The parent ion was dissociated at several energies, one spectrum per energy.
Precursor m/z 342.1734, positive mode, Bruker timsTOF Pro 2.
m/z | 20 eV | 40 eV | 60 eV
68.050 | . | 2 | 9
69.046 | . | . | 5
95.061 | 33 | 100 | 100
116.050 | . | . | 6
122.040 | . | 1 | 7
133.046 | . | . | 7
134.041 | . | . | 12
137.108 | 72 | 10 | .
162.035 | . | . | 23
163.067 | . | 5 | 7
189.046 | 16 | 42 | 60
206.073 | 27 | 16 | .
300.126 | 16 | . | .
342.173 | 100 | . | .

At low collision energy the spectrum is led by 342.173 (C18H21FN5O+); at high energy, 95.061 (C5H7N2+) takes over.
- Which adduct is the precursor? [M+H]+
- Annotate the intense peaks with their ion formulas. 300.126 C15H15FN5O+, 206.073 C10H9FN3O+, 189.046 C10H6FN2O+, 137.108 C8H13N2+, 95.061 C5H7N2+
- Formula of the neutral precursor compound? C18H20FN5O
- Which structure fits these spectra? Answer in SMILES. CC(NC(=O)c1c[nH]nc1-c1ccccc1F)c1cnn(C(C)C)c1
